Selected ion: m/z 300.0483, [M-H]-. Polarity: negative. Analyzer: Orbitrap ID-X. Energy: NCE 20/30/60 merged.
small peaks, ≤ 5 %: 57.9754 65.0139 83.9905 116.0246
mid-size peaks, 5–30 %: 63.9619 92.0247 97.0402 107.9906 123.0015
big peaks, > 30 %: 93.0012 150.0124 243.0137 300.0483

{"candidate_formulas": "C11H15N3O3S2 (+0.3 ppm), C7H11F3N5O3P (+1.4 ppm), C10H17ClFNO4S (+1.6 ppm), C8H16FN3O4S2 (-3.5 ppm), C8H13F2N3O5S (+3.9 ppm); 23 CHNOPSFCl formulas within 5 ppm", "formula": "C11H15N3O3S2", "rdbe": "6", "smiles": "CCc1nnc(-c2cc(NS(=O)(=O)CC)c(C)s2)o1", "name": "N-[5-(5-ETHYL-1,3,4-OXADIAZOL-2-YL)-2-METHYLTHIOPHEN-3-YL]ETHANE-1-SULFONAMIDE"}
